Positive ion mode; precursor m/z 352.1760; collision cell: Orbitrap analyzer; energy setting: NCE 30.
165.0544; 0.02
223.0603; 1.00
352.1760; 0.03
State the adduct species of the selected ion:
[M+H]+
Candidate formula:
C18H25NO6
rdbe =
7
Identify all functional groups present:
carboxylic acid; amide; benzene ring
Structure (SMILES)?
CCOc1cc(C(=O)N(C)CC2CCCCO2)ccc1OCC(=O)O
